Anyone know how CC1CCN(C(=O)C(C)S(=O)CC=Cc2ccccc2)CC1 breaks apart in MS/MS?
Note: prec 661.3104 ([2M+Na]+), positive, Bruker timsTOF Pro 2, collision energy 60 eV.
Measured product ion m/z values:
- Major (above 30% of base peak): 225.081 [C9H16NNaO2S+]
- Moderate (5-30%): 98.988 [C2H4NaOS+] 120.079 [C6H11NNa+]
